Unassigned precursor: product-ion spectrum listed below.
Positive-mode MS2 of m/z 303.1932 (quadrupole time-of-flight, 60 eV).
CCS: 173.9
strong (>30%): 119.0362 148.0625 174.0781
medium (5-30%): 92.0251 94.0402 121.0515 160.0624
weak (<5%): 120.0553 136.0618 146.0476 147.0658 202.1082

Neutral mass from [M+H]+: 303.1932 - 1.0073 = 302.1859 Da.
Within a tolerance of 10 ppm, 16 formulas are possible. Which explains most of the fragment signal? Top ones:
C15H22N6O +1.4 ppm, 100%
C12H23FN6O2 -2.4 ppm, 95%
C13H27N4O2P -4.1 ppm, 87%
C14H27ClN4O -4.7 ppm, 84%
Since C15H22N6O explains more fragment intensity than any rival, it was chosen (+1.4 ppm, RDBE 8).
Fragment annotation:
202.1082 C10H12N5+, loss of C5H11NO
174.0781 C8H8N5+, loss of C7H15NO
160.0624 C7H6N5+, loss of C8H17NO
148.0625 C6H6N5+, loss of C9H17NO
147.0658 C7H7N4+, loss of C8H16N2O
136.0618 C5H6N5+, loss of C10H17NO; protonated adenine
121.0515 C5H5N4+, loss of C10H18N2O
119.0362 C5H3N4+, loss of C10H20N2O
Substructure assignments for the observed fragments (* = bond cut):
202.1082 *C1CCN(c2ncnc3nc[nH]c23)CC1
136.0618 *N(*)c1ncnc2nc[nH]c12
121.0515 *c1ncnc2nc[nH]c12
119.0362 *c1ncnc2nc[nH]c12
The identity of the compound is c1nc(N2CCC(NC3CCOCC3)CC2)c2[nH]cnc2n1, formula C15H22N6O.
